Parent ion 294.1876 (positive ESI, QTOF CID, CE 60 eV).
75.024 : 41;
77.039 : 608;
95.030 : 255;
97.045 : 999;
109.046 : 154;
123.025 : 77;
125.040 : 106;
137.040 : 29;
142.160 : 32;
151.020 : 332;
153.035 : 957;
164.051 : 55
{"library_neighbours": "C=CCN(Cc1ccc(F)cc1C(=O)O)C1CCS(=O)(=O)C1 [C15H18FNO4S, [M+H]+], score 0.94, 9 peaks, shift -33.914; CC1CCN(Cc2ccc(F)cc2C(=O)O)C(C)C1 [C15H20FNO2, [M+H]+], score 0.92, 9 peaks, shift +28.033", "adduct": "[M+H]+", "neutral_mass": "293.1791", "candidate_formulas": "C10H24FN7S (+1.8 ppm), C9H23N7O4 (-2.8 ppm), C17H27NOS (-3.5 ppm), C17H24FNO2 (+4.1 ppm); 10 CHNOPSFCl formulas within 10 ppm", "formula": "C17H24FNO2", "precursor_ion": "C17H25FNO2+", "fragments": "153.035 C8H6FO2+; 151.020 C8H4FO2+; 97.045 C6H6F+", "diagnostic_ions": "109.046 = fluorobenzyl", "rdbe": "6", "groups": "carboxylic acid, tertiary amine, benzene ring, piperidine, aryl fluoride", "smiles": "C1(C)(C(C)C)CCN(Cc2ccc(F)cc2C(=O)O)CC1"}
